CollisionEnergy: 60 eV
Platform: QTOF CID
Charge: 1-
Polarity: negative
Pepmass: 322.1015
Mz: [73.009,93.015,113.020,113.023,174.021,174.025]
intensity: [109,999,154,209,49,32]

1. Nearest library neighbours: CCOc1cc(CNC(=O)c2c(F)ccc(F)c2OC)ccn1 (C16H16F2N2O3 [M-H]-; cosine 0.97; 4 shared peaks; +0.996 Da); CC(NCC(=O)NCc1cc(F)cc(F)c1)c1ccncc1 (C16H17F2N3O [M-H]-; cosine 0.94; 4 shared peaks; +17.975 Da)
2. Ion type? [M-H]-
3. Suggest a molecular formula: C15H15F2N3O3
4. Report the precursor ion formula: C15H14F2N3O3-
5. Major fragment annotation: 113.020 C6H3F2-; 93.015 C6H2F-
6. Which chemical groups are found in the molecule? amide; benzene ring; aryl fluoride
7. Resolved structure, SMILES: O=C(NCc1nnc(C2CCCOC2)o1)c1cccc(F)c1F
